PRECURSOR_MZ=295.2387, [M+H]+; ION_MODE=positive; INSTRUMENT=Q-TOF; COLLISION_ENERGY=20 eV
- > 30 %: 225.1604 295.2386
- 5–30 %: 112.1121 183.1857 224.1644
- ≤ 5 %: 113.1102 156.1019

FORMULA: C17H30N2O2
NEUTRAL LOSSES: C4H9N (pyrrolidine) to 224.1644
SMILES: CC(C)C1CC(N2CCCC2)CN1C(=O)CC1CCCO1
